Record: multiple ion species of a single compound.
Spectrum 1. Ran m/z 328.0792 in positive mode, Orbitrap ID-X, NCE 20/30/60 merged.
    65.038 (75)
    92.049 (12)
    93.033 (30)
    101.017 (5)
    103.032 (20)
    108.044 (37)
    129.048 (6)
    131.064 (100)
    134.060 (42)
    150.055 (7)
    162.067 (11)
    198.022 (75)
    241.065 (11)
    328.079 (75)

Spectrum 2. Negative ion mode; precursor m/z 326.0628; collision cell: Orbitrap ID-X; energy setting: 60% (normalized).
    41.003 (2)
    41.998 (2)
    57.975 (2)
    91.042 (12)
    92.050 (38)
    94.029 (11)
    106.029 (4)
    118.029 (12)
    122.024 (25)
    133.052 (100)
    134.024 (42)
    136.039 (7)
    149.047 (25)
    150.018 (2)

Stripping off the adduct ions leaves 327.0719 from 328.0792 as [M+H]+; 327.0701 from 326.0628 as [M-H]-.
Q: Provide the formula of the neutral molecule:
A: C13H17N3O3S2
Q: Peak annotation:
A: from the [M-H]- precursor, 133.052 C8H7NO-, 118.029 C7H4NO-, 92.050 C6H6N-, 91.042 C6H5N-
Q: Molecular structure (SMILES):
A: CCSC1=NCCN1S(=O)(=O)c1ccc(NC(C)=O)cc1
